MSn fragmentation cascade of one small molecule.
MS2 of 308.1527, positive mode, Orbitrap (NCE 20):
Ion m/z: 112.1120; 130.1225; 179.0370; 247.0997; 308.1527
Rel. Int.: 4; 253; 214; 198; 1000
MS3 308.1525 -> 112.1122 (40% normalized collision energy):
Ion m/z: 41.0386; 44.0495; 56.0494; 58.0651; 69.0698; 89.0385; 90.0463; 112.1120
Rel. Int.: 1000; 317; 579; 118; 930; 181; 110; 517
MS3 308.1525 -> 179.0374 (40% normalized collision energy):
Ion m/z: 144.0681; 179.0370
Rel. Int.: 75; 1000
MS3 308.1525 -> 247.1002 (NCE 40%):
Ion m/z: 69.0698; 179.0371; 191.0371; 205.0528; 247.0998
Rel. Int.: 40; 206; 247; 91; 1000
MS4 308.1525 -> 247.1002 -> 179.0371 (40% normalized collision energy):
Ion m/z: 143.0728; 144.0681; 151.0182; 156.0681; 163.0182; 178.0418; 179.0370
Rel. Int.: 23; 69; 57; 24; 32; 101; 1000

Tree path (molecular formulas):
C16H23ClN3O+ -(C9H9ClN2O)-> C7H14N+
C16H23ClN3O+ -(C7H15NO)-> C9H8ClN2+
C16H23ClN3O+ -(C2H7NO)-> C14H16ClN2+ -(C5H8)-> C9H8ClN2+
Q: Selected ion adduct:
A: [M+H]+
Q: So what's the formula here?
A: C16H22ClN3O
Q: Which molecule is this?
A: Cletoquine
Q: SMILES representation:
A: CC(CCCNCCO)Nc1ccnc2cc(Cl)ccc12
